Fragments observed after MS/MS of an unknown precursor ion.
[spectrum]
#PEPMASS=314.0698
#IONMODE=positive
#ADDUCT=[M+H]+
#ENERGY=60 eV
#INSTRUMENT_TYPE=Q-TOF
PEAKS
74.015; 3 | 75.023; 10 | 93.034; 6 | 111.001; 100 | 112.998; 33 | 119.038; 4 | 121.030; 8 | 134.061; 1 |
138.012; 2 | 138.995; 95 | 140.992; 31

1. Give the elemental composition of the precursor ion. C16H13ClN3O2+
2. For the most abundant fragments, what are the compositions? 138.995 C7H4ClO+; 111.001 C6H4Cl+; 75.023 C6H3+
3. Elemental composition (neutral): C16H12ClN3O2
4. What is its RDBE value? 12
5. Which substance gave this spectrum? 4-chloro-N-[4-(5-methyl-1,3,4-oxadiazol-2-yl)phenyl]benzamide
6. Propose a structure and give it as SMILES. Cc1nnc(-c2ccc(NC(=O)c3ccc(Cl)cc3)cc2)o1
